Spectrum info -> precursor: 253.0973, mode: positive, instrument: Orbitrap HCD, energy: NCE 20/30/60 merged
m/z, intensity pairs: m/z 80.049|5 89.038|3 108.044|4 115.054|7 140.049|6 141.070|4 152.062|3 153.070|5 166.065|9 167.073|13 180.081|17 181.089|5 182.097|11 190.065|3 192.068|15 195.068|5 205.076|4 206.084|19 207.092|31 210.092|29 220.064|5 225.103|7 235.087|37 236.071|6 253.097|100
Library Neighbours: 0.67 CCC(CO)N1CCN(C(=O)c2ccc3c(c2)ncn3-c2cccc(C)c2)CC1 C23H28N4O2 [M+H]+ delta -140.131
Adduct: [M+H]+
Formula: C15H12N2O2
Fragments: 235.087 C15H11N2O+, 210.092 C14H12NO+, 207.092 C14H11N2+, 206.084 C14H10N2+, 180.081 C13H10N+
Groups: imide; benzene ring
Smiles: Cn1cccc1C=C1C(=O)NC(=O)c2ccccc21
